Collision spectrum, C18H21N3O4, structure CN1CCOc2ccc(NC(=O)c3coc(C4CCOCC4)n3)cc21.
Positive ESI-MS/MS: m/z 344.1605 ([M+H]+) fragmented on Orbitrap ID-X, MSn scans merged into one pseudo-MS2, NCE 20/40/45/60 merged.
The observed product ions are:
strong (>30%): 164.0944 344.1591 149.0708 198.0760 80.0494
medium (5-30%): 191.0813 163.0865 108.0443 150.0549 148.0756 94.0651 95.0365
